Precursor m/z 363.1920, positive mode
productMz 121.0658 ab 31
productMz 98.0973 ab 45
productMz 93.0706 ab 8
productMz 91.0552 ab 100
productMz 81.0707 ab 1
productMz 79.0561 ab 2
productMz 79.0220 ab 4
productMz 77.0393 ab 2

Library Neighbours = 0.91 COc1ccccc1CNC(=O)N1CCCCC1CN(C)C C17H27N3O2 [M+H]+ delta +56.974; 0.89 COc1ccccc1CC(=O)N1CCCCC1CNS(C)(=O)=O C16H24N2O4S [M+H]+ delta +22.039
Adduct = [M+H]+
Formula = C19H26N2O5
Precursor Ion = C19H27N2O5+
Fragments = 121.0658 C8H9O+, 98.0973 C6H12N+, 93.0706 C7H9+, 91.0552 C7H7+
Smiles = COc1ccccc1CC(=O)N1CCCC(N(CC(=O)O)C(C)=O)CC1
Instrument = Bruker timsTOF Pro 2
Collision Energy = 60 eV
Ccs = 184.6
